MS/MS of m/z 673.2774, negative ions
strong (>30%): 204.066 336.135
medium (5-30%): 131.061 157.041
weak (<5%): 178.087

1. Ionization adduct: [2M-H]-
2. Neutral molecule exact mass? 337.1426
3. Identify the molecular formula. C19H19N3O3
4. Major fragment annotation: 336.135 C19H18N3O3-, 204.066 C11H10NO3-, 131.061 C8H7N2-
5. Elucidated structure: CC(Cc1ccc(NC(=O)Cc2n[nH]c3ccccc23)cc1)C(=O)O
6. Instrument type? Bruker timsTOF Pro 2
7. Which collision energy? stepped 20/40/60 eV
8. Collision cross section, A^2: 252.0
